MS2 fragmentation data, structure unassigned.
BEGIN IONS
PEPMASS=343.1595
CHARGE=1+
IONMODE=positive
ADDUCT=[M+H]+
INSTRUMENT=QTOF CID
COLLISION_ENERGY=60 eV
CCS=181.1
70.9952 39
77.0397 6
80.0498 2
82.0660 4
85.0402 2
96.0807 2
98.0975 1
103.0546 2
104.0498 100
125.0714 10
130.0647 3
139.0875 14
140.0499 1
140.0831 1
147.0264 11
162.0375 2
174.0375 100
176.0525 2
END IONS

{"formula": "C18H22N4OS", "smiles": "O=C1NCCN1C1CCN(Cc2csc(-c3ccccc3)n2)CC1", "name": "1-{1-[(2-phenyl-1,3-thiazol-4-yl)methyl]piperidin-4-yl}imidazolidin-2-one"}
